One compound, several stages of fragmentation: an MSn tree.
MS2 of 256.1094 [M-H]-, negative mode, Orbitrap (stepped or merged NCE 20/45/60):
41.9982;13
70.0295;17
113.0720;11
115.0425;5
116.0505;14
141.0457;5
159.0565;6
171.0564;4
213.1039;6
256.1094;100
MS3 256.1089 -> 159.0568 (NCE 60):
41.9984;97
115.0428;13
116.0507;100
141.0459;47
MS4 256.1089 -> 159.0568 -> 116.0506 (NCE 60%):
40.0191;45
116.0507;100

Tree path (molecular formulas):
C14H14N3O2- -(C5H7NO)-> C9H7N2O- -(CHNO)-> C8H6N-
Q: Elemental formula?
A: C14H15N3O2
Q: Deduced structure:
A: NC(=O)C1CCN(C(=O)c2ccc3[nH]ccc3c2)C1
